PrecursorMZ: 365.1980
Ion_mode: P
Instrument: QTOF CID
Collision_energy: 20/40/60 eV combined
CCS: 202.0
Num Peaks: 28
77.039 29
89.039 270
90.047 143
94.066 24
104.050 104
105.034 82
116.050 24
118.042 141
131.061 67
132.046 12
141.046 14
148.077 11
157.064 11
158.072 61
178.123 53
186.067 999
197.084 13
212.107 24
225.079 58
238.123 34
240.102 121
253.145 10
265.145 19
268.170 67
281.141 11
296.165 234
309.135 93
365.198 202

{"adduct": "[M+H]+", "neutral_mass": "364.1899", "formula": "C21H24N4O2", "smiles": "COc1ccc(C(C)(C)C)cc1NC(=O)c1ccc(Cn2cncn2)cc1", "name": "N-(5-tert-butyl-2-methoxyphenyl)-4-[(1H-1,2,4-triazol-1-yl)methyl]benzamide"}
